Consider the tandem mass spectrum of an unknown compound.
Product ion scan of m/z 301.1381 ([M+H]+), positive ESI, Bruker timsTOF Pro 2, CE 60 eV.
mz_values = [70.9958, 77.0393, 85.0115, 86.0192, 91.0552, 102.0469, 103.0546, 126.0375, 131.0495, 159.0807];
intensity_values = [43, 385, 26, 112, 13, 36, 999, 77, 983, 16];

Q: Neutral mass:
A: 300.1296
Q: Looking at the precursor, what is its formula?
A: C17H21N2OS+
Q: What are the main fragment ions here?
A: 131.0495 C9H7O+, 126.0375 C6H8NS+, 103.0546 C8H7+, 102.0469 C8H6+, 77.0393 C6H5+
Q: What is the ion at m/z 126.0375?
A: C6H8NS+
Q: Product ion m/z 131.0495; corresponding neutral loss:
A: C8H14N2S
Q: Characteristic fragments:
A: 77.0393 = phenyl
Q: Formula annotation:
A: C17H20N2OS
Q: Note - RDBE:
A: 9
Q: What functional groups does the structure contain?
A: amide, benzene ring, thiazole
Q: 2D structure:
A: Cc1nc(CNC(=O)c2ccc(C3CCC3)cc2)sc1C
Q: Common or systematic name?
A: 4-cyclobutyl-N-[(4,5-dimethyl-1,3-thiazol-2-yl)methyl]benzamide
